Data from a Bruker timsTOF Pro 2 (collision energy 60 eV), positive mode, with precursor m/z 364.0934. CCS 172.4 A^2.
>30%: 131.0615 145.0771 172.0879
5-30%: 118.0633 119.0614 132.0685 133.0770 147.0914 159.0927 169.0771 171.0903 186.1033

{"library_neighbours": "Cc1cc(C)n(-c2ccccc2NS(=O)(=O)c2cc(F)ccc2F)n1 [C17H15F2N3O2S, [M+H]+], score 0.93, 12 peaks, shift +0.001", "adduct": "[M+H]+", "candidate_formulas": "C25H11F2N (+0.5 ppm), C12H27ClNO3PS2 (+0.8 ppm), C17H15F2N3O2S (+2.3 ppm); 115 CHNOPSFCl formulas within 10 ppm", "formula": "C17H15F2N3O2S", "smiles": "O=S(=O)(Nc1ccccc1-n1nc(C)cc1C)c1c(F)cccc1F"}
